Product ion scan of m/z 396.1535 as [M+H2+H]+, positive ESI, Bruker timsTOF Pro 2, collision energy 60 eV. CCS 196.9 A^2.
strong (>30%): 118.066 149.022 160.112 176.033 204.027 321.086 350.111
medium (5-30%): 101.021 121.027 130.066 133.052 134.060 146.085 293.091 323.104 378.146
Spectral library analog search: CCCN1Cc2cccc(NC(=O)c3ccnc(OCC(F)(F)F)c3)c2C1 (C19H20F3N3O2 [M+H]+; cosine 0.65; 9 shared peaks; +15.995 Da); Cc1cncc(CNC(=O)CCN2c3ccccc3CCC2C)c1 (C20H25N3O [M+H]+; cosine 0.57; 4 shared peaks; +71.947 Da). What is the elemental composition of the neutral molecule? C19H18F3N3O3. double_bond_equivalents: 11. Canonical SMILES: Cc1ccccc1C1C(=O)NCCN1C(=O)Cn1cc(C(F)(F)F)ccc1=O. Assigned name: 3-(2-methylphenyl)-4-{2-[2-oxo-5-(trifluoromethyl)-1,2-dihydropyridin-1-yl]acetyl}piperazin-2-one.
